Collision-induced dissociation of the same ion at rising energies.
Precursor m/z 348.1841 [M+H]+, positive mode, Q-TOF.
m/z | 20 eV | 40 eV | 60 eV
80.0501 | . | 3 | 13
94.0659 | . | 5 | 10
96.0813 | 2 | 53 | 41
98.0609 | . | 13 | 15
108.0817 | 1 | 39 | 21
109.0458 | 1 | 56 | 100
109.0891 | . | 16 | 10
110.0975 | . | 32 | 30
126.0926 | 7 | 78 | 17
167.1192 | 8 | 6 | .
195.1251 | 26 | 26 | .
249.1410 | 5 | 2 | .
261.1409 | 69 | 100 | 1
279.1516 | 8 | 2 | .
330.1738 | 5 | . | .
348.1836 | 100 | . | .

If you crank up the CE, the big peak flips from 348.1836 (C17H23FN5O2+) to 109.0458 (C7H6F+).
{"fragments": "261.1409 C15H18FN2O+; 126.0926 C7H12NO+; 110.0975 C7H12N+; 109.0458 C7H6F+; 98.0609 C5H8NO+; 96.0813 C6H10N+", "formula": "C17H22FN5O2", "smiles": "O=C(CN1CCCC(O)(Cn2ccnn2)C1)NCc1ccccc1F"}
